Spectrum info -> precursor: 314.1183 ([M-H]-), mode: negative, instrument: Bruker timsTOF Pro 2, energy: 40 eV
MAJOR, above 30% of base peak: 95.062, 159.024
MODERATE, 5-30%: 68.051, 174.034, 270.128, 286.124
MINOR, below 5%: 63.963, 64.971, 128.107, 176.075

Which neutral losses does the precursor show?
CO2 (carbon dioxide) to 270.128
Formula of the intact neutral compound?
C13H21N3O4S
Please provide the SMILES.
Cc1cnn(C)c1S(=O)(=O)N1CCCCCCC1C(=O)O
